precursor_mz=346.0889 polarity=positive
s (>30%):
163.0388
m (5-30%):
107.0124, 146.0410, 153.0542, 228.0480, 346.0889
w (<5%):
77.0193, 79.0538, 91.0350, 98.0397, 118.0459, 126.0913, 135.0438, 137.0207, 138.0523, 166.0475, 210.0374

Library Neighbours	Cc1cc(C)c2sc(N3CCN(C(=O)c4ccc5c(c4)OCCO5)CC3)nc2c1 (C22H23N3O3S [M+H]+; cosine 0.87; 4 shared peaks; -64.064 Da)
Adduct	[M+H]+
Neutral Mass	345.0824
Formula	C15H14F3NO5
Rdbe	8
Smiles	O=C(c1ccc2c(c1)OCCO2)N1CCC(C(=O)O)(C(F)(F)F)C1
Instrument	Orbitrap ID-X
Collision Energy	stepped or merged NCE 20/30/60
